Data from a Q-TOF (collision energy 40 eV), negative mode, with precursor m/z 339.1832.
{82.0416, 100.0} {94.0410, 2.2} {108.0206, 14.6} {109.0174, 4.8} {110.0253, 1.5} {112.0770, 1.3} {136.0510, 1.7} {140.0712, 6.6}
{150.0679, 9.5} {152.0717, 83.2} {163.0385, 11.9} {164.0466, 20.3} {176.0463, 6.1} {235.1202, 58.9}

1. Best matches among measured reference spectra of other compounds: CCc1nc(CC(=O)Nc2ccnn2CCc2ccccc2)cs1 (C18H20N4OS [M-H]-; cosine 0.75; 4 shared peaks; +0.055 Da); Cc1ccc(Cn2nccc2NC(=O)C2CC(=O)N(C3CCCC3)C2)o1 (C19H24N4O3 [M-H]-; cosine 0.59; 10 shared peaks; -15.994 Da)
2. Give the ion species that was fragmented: [M-H]-
3. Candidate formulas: C19H24N4O2 (+1.6 ppm), C14H24F4N4O (+5.4 ppm), C12H21FN10O (+6.2 ppm); 38 CHNOPSFCl formulas within 10 ppm
4. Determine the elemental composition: C19H24N4O2
5. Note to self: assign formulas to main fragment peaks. 235.1202 C11H15N4O2-, 164.0466 C7H6N3O2-, 163.0385 C7H5N3O2-, 152.0717 C8H10NO2-, 150.0679 C7H8N3O-, 140.0712 C7H10NO2-, 108.0206 C4H2N3O-, 82.0416 C3H4N3-
6. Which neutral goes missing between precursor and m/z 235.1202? C8H8
7. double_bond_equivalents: 10
8. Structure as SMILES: CC(C)N1CC(C(=O)Nc2ccnn2CCc2ccccc2)CC1=O
